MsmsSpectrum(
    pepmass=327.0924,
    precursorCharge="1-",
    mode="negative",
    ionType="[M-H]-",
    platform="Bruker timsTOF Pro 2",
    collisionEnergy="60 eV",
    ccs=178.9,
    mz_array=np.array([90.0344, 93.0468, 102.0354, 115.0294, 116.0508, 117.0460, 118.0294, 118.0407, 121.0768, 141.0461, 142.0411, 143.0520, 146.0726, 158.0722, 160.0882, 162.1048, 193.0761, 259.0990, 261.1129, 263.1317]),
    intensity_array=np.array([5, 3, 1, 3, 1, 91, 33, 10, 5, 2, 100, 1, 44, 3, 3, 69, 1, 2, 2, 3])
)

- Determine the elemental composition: C16H16N4O2S
- Enter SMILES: n1c(NS(=O)(=O)c2ccc(C#N)cc2)nc(C)c2c1CCCC2
